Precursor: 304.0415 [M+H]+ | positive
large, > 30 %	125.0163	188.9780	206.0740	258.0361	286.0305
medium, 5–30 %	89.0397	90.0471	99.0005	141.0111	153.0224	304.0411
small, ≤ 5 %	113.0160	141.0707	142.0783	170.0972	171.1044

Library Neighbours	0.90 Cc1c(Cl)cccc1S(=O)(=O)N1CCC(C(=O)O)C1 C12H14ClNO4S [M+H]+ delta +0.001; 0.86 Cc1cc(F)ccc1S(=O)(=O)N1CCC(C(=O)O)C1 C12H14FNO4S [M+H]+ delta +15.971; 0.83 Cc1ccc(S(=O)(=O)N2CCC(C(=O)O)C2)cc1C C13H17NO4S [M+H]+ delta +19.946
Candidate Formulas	C9H15ClFNO5S (-0.4 ppm), C12H14ClNO4S (+3.4 ppm), C12H8F3NO5 (-4.1 ppm); 60 CHNOPSFCl formulas within 10 ppm
Formula	C12H14ClNO4S
Fragments	286.0305 C12H13ClNO3S+; 258.0361 C11H13ClNO2S+; 188.9780 C7H6ClO2S+; 125.0163 C7H6Cl+; 89.0397 C7H5+
Neutral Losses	H2O (water) to 286.0305, CH2O2 (formic acid (or H2O + CO)) to 258.0361
Smiles	C1C(C(=O)O)CCN1S(=O)(=O)c1ccc(C)cc1Cl
Name	1-(2-chloro-4-methylbenzenesulfonyl)pyrrolidine-3-carboxylic acid
Instrument	Bruker timsTOF Pro 2
Collision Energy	20/40/60 eV combined
Ccs	159.2
